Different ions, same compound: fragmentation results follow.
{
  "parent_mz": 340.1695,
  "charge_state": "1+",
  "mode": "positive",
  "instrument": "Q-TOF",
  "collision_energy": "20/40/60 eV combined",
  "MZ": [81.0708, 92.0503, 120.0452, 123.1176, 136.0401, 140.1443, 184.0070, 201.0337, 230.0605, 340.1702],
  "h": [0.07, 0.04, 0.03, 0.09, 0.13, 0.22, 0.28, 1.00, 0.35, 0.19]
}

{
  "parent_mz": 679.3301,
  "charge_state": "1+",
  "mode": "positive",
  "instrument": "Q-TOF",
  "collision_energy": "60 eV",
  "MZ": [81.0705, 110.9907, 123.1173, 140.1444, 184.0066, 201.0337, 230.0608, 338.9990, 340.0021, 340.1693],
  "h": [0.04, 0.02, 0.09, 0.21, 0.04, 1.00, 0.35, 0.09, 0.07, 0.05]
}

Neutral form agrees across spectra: 339.1622 from 340.1695 as [M+H]+, 339.1614 from 679.3301 as [2M+H]+.
Formula: C16H25N3O3S
Fragments: from the [2M+H]+ precursor, 340.1693 C16H26N3O3S+, 184.0066 C7H6NO3S+, 140.1444 C9H18N+, 123.1173 C9H15+, 81.0705 C6H9+
Smiles: Cc1[nH]c(C(=O)N2CC3(CCC3)C2C(C)C)c(C)c1S(N)(=O)=O
Name: 2,4-dimethyl-5-[1-(propan-2-yl)-2-azaspiro[3.3]heptane-2-carbonyl]-1H-pyrrole-3-sulfonamide
